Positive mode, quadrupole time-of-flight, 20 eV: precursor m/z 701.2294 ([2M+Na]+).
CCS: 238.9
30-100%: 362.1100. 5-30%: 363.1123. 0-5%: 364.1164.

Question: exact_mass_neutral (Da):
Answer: 339.1195
Question: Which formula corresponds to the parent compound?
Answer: C16H16F3N3O2
Question: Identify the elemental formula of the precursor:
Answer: C32H32F6N6NaO4+
